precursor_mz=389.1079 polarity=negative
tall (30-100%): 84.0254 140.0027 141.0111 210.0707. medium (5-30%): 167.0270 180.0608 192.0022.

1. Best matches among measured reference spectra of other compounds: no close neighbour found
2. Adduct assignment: [M+HCOO]-
3. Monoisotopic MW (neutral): 344.1103
4. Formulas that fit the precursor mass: C9H21FN6O3S2 (-1.1 ppm), C16H19ClF2N2O2 (-1.8 ppm), C15H20O9 (-3.0 ppm), C12H20F3N2O4P (-4.6 ppm), C14H24ClF2O3P (-6.6 ppm); 81 CHNOPSFCl formulas within 10 ppm
5. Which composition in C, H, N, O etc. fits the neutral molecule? C16H19ClF2N2O2
6. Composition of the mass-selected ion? C17H20ClF2N2O4-
7. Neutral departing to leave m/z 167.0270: C8H12F2N2O3
8. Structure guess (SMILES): CC1C(c2cccc(Cl)c2)OCCN1C(=O)NC1CC1C(F)F
9. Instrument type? Bruker timsTOF Pro 2
10. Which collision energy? 40 eV
11. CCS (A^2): 184.6
